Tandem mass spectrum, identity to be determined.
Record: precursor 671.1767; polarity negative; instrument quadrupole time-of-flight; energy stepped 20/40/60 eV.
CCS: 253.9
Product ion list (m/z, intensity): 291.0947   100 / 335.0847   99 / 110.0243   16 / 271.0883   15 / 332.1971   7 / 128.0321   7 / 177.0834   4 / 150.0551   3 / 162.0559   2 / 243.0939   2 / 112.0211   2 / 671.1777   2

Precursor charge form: [2M-H]-. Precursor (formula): C32H27F4N4O8-. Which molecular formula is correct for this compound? C16H14F2N2O4. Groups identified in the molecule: carboxylic acid, amide, aniline nitrogen, benzene ring, pyrrolidine, furan, aryl fluoride. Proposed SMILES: O=C(O)c1ccc(C(=O)NC2CCN(c3c(F)cccc3F)C2)o1.
